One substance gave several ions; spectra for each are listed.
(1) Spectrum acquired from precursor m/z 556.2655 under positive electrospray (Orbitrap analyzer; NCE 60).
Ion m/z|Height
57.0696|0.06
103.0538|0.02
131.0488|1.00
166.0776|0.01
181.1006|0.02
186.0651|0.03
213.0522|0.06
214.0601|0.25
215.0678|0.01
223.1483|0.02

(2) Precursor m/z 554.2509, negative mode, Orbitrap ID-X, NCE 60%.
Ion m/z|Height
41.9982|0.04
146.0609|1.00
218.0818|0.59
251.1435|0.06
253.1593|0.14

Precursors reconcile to 555.2582 from 556.2655 as [M+H]+, 555.2582 from 554.2509 as [M-H]-.
1. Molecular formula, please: C32H36F3NO4
2. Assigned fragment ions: from the [M-H]- precursor, 253.1593 C18H21O-; 251.1435 C18H19O-; 218.0818 C12H12NO3-; 146.0609 C9H8NO-; 41.9982 CNO-
3. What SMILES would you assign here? Cc1cc(OC(CCC(F)(F)F)c2ccc(C(=O)NCCC(=O)O)cc2)cc(C)c1-c1ccc(C(C)(C)C)cc1
4. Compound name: Adomeglivant
